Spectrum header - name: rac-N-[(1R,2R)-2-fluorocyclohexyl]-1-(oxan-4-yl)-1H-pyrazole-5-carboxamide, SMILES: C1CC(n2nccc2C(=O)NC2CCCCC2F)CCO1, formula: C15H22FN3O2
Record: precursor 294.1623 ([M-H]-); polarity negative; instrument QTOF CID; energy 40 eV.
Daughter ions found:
190.1081	3
190.1005	7
190.0959	7
124.0771	16
67.0312	100
CCS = 170.6
